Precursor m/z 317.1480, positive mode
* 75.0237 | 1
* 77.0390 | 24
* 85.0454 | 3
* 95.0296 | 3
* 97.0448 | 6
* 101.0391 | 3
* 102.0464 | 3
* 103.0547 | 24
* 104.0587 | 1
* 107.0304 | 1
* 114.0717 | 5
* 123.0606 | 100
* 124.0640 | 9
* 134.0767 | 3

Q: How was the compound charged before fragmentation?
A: [M+H]+
Q: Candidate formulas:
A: C16H23F2O2P (+1.1 ppm), C15H19F3N2O2 (+2.7 ppm), C10H26ClN4O3P (-7.5 ppm), C10H17F5N6 (-8.7 ppm); 42 CHNOPSFCl formulas within 10 ppm
Q: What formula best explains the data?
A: C15H19F3N2O2
Q: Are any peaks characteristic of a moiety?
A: 77.0390 = phenyl
Q: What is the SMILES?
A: C1CC(O)(C(F)F)CCN1C(=O)NCc1ccc(F)c(C)c1
Q: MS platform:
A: Bruker timsTOF Pro 2
Q: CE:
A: 60 eV
Q: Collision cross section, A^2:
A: 171.7
